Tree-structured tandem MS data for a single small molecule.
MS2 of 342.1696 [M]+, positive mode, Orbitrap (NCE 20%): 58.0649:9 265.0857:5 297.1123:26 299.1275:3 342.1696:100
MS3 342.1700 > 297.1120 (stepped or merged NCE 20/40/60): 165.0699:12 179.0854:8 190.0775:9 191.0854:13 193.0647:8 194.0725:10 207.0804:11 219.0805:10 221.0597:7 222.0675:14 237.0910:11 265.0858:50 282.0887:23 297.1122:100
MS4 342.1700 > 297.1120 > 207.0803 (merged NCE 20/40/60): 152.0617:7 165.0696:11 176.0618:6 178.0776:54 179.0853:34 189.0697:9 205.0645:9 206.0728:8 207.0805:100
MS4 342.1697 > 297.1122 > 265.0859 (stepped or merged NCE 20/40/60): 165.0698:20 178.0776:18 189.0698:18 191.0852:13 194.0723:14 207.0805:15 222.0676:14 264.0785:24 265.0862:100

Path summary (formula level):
C20H24NO4+ -(C2H7N)-> C18H17O4+ -(C3H6O3)-> C15H11O+
C20H24NO4+ -(C2H7N)-> C18H17O4+ -(CH4O)-> C17H13O3+
FORMULA	C20H24NO4+
SMILES	COc1ccc2c(c1O)-c1c(O)c(OC)cc3c1C(C2)[N+](C)(C)CC3
NAME	Magnoflorine
REPORTED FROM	Thalictrum minus, Phellodendron amurense, among others
